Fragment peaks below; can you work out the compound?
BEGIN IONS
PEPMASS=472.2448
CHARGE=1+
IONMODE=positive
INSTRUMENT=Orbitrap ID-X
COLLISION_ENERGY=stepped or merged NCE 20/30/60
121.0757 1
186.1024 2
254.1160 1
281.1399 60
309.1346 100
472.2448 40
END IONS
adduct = [M+H]+
neutral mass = 471.2383
precursor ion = C26H30N7O2+
fragments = 309.1346 C17H17N4O2+, 281.1399 C16H17N4O+
formula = C26H29N7O2
rdbe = 16
groups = amide; benzene ring; pyridine; piperazine
smiles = Cc1cc(C)cc(-n2ccn3c(CCCC(=O)N4CCN(c5ccccn5)CC4)nnc3c2=O)c1
